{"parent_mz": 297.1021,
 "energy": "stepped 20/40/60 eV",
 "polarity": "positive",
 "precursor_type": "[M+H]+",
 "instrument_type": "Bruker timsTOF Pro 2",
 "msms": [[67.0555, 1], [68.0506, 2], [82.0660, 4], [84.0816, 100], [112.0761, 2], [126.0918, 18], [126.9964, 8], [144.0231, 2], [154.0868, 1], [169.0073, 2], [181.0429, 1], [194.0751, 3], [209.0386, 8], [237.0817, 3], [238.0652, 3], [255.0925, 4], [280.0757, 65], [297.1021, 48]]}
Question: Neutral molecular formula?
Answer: C12H16N4O3S
Question: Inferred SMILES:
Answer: CC(=O)N1CCC(C)(C(=O)Nc2nc(C(N)=O)cs2)C1
